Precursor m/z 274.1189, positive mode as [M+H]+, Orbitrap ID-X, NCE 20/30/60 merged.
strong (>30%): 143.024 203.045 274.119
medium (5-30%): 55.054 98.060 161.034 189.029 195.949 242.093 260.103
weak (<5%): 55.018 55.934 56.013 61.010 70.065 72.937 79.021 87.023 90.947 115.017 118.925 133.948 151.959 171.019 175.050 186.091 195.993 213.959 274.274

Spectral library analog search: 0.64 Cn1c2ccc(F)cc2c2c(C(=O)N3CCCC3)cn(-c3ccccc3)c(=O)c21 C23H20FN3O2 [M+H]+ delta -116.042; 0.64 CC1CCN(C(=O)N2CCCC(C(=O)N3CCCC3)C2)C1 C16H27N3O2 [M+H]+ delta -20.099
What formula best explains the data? C14H15N3O3
Which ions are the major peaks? 203.045 C10H7N2O3+; 189.029 C9H5N2O3+; 143.024 C8H3N2O+
Neutral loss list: C4H9N (pyrrolidine) to 203.045
Assigned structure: C(=O)(OC)c1n[nH]c2ccc(C(=O)N3CCCC3)cc12
